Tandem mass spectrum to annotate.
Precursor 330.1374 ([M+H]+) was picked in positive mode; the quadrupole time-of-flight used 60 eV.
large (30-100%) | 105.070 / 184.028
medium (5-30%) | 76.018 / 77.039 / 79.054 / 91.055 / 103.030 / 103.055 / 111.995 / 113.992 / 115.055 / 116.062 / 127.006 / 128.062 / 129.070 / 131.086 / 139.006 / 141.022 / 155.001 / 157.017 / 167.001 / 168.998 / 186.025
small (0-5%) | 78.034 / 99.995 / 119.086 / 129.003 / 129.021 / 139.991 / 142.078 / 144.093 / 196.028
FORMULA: C18H20ClN3O
SMILES: c1cc(CC2CCCN2c2ncc(C(N)=O)cc2Cl)ccc1C
